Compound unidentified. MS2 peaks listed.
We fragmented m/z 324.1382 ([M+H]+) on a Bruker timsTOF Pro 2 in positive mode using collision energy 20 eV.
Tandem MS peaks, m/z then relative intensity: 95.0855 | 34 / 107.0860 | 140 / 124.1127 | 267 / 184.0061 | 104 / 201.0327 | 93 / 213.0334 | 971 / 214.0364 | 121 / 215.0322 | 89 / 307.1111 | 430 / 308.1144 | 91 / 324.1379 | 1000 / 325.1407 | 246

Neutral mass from [M+H]+: 324.1382 - 1.0073 = 323.1309 Da.
Accurate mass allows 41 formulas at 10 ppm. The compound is C15H21N3O3S (+1.7 ppm, 7 rings plus double bonds).
Fragment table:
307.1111 C15H19N2O3S+, loss of ammonia (H3N)
213.0334 C8H9N2O3S+, loss of C7H13N
201.0327 C7H9N2O3S+, loss of C8H13N
184.0061 C7H6NO3S+, loss of C8H16N2
124.1127 C8H14N+, loss of C7H8N2O3S
107.0860 C8H11+, loss of C7H11N3O3S
95.0855 C7H11+, loss of C8H11N3O3S
Q: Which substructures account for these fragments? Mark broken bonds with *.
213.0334 *CN(*)S(=O)(=O)c1cccc(C(N)=O)c1
201.0327 *N(*)S(=O)(=O)c1cccc(C(N)=O)c1
184.0061 *S(=O)(=O)c1cccc(C(N)=O)c1
Assigned: 3-{[1-(aminomethyl)-2-azabicyclo[2.2.2]octan-2-yl]sulfonyl}benzamide / C15H21N3O3S / C1C2CCC(CN)(CC2)N1S(=O)(=O)c1cccc(C(N)=O)c1
